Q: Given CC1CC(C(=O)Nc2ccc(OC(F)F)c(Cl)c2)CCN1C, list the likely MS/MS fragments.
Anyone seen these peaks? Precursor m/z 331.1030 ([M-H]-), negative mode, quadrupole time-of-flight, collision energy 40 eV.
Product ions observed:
(331.104 38) (C15H18ClF2N2O2-) | (311.097 13) (C15H17ClFN2O2-)
(281.051 5) (C13H11ClFN2O2-) | (280.099 17) (C14H17ClN2O2-)
(265.074 4) (C13H14ClN2O2-) | (263.096 17) (C14H16ClN2O-)
(245.129 6) (C14H17N2O2-) | (227.119 10) (C14H15N2O-)
(192.003 14) (C7H5ClF2NO-) | (171.997 16) (C7H4ClFNO-)
(167.986 100) (C7H3ClNO2-) | (140.998 6)
